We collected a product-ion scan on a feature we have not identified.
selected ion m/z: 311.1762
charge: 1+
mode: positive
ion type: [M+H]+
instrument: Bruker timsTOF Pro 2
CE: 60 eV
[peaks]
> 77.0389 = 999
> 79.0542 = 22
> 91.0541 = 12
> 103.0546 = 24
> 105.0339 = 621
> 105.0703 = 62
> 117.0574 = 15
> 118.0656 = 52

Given [M+H]+, one obtains M = 311.1762 - 1.0073 = 310.1689 Da.
Within 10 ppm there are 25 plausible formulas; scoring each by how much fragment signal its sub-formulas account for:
C16H23FN2O3 -1.1 ppm, 99%
C19H22N2O2 +2.6 ppm, 99%
C12H19FN8O +7.5 ppm, 100%
Candidate C19H22N2O2 preferred (+2.6 ppm, RDBE 10); candidates such as C12H19FN8O achieve the same coverage only with more heteroatom kinds.
Peak-by-peak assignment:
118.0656 C8H8N+, loss of C11H15NO2
105.0703 C8H9+, loss of C11H14N2O2
105.0339 C7H5O+, loss of C12H18N2O; benzoyl
77.0389 C6H5+, loss of C13H18N2O2; phenyl
Substructures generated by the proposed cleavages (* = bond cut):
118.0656 *Cc1ccccc1CN*
105.0703 *Cc1ccccc1C*
105.0339 *C(=O)c1ccccc1
77.0389 *c1ccccc1
Identity: N-({2-[(morpholin-4-yl)methyl]phenyl}methyl)benzamide, C19H22N2O2, structure O=C(NCc1ccccc1CN1CCOCC1)c1ccccc1.
